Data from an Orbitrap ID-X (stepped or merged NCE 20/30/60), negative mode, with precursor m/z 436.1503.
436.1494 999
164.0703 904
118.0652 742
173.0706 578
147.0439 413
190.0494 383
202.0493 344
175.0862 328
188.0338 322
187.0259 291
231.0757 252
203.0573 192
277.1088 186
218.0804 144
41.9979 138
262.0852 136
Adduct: [M-H]-
Formula: C23H23N3O6
Precursor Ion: C23H22N3O6-
Fragments: 202.0493 C11H8NO3-, 190.0494 C10H8NO3-, 173.0706 C10H9N2O-, 164.0703 C9H10NO2-, 118.0652 C8H8N-
Groups: carboxylic acid, amide, methoxy, benzene ring
Smiles: COc1ccc(-c2ccc(=O)n(CC(=O)NC(Cc3ccccc3)C(=O)O)n2)cc1OC
